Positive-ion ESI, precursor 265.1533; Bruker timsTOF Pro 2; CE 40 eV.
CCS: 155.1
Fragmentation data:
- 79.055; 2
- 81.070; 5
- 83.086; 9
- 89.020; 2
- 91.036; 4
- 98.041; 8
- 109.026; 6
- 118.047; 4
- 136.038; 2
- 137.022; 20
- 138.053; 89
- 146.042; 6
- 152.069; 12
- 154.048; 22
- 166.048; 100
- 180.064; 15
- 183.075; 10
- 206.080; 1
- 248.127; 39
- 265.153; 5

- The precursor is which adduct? [M+H]+
- Proposed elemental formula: C12H19F3N2O
- Proposed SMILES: NC(=O)C1CN(CC2CCCC2)CC1C(F)(F)F
